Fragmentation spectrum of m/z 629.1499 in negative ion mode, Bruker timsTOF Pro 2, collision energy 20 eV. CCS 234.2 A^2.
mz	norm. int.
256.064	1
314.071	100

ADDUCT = [2M-H]-
FORMULA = C13H17NO6S
FRAGMENTS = 314.071 C13H16NO6S-
SMILES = Cc1cc(OCC(=O)O)ccc1NC(=O)C(C)S(C)(=O)=O
